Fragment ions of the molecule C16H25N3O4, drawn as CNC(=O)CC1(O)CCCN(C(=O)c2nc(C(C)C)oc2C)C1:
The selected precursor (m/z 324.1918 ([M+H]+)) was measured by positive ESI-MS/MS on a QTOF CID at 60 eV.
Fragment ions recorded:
+++ (30-100%) | 82.066, 96.082, 110.024, 110.061, 124.076, 152.071
++ (5-30%) | 68.014, 79.055, 80.050, 94.066
+ (0-5%) | 77.039, 81.058, 81.071, 85.030, 95.074, 96.045, 108.082, 110.097, 138.092, 170.082
